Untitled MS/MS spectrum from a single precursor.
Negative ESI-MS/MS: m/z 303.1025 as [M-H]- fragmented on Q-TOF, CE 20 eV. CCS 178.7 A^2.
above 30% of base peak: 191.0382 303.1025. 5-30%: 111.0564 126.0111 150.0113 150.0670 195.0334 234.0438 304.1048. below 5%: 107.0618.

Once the [M-H]- adduct is accounted for, M = 303.1025 + 1.0073 = 304.1098 Da.
Of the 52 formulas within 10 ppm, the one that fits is C15H17ClN4O (+2.3 ppm, RDBE 9).
Fragment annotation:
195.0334 C9H8ClN2O-, loss of C6H8N2
191.0382 C10H8ClN2-, loss of C5H8N2O
150.0670 C7H8N3O-, loss of C8H8ClN
150.0113 C8H5ClN-, loss of C7H11N3O
126.0111 C6H5ClN-, loss of C9H11N3O
111.0564 C5H7N2O-, loss of C10H9ClN2
Assign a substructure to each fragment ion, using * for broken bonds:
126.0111 *N(*)c1cccc(Cl)c1
111.0564 *C(=O)c1cc(C)n[nH]1
With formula C15H17ClN4O, the structure that explains the spectrum is Cc1cc(C(=O)N2CCN(c3cccc(Cl)c3)CC2)[nH]n1.
